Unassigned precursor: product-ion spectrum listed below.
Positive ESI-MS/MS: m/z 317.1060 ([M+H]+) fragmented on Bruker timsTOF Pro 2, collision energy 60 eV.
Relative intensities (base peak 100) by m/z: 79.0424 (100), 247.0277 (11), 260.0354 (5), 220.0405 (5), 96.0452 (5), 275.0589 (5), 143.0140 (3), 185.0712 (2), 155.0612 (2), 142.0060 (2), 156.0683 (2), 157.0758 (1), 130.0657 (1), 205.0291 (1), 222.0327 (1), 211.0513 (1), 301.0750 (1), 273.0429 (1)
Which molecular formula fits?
C17H17ClN2O2
Give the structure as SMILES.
CC(C(=O)Nc1ccc(Oc2ccncc2)c(Cl)c1)C1CC1
